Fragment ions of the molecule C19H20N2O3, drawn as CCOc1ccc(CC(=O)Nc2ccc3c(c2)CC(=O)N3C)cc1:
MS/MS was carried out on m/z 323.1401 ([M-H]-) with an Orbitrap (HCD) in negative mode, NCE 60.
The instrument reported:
161.071 100 C9H9N2O-
187.050 79 C10H7N2O2-
106.042 62 C7H6O-
146.048 40 C8H6N2O-
172.027 15 C9H4N2O2-
160.063 14 C9H8N2O-
132.021 12 C8H4O2-
41.998 7 CNO-
